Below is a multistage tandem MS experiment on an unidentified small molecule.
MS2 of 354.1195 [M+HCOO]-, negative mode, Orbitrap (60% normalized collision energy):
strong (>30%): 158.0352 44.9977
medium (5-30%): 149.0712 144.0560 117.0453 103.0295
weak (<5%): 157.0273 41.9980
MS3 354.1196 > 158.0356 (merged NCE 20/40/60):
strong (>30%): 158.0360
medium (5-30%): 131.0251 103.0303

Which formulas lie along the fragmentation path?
C17H16N5O4- -(C9H12N2O3)-> C8H4N3O-
FORMULA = C16H15N5O2
SMILES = COc1cc(N2CCN(c3ccc(C#N)cn3)CC2=O)ccn1
